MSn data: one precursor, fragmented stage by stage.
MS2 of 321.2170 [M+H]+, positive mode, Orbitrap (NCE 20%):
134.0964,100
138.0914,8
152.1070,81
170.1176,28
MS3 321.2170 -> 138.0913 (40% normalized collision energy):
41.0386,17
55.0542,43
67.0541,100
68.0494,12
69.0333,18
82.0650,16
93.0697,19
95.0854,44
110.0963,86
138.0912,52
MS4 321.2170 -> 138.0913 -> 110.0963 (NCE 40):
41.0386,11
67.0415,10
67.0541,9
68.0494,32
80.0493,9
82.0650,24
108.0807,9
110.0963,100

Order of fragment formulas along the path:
C18H29N2O3+ -(C10H17NO2)-> C8H12NO+ -(CO)-> C7H12N+
Q: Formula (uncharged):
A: C18H28N2O3
Q: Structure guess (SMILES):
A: COC(C1CCCN1)C(C)C(=O)NC(C)C(O)c1ccccc1
Q: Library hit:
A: Dap-NE
